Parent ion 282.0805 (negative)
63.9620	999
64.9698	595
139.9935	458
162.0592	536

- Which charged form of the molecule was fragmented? [M-H]-
- Which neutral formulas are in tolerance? C13H17NO4S (-0.2 ppm), C11H19F2NOS2 (+0.6 ppm), C6H12ClF2N9 (+1.9 ppm), C14H10FN5O (+3.0 ppm); 14 CHNOPSFCl formulas within 5 ppm
- what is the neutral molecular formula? C13H17NO4S
- RDBE: 6
- Annotated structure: N1(S(=O)(=O)c2ccc(C(=O)O)cc2)CCCC(C)C1
- Instrument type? Orbitrap ID-X
- Energy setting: NCE 60
